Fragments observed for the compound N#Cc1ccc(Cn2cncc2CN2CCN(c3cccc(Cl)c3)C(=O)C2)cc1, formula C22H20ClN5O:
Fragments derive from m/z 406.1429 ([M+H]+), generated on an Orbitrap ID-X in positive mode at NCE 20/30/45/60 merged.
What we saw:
m_z: [116.0493, 81.0445, 406.1426, 82.0524, 195.0684, 184.0871, 209.0478, 56.0493, 181.0528, 196.0870, 326.1053, 154.0417]
height: [100, 69, 67, 40, 35, 18, 18, 17, 15, 14, 14, 7]
assignment: ["C8H6N+", "C4H5N2+", "C22H21ClN5O+", "C4H6N2+", "C10H12ClN2+", "C11H10N3+", "C10H10ClN2O+", "C3H6N+", "C9H10ClN2+", "C12H10N3+", null, "C8H9ClN+"]
